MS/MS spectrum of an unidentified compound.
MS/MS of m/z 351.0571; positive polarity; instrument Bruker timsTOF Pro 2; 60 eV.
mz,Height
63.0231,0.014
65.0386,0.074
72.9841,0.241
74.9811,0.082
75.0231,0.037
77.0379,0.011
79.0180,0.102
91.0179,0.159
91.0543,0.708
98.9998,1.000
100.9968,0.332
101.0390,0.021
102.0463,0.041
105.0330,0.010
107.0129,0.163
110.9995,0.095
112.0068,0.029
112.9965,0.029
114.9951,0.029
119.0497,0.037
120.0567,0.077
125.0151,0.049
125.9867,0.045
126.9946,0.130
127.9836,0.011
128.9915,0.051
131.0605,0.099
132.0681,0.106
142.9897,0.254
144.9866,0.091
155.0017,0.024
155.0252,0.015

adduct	[M+H]+
formula	C16H15ClN2O3S
smiles	CCOc1cc(S(=O)(=O)n2c(C)nc3ccccc32)ccc1Cl
name	1-(4-chloro-3-ethoxybenzenesulfonyl)-2-methyl-1H-1,3-benzodiazole
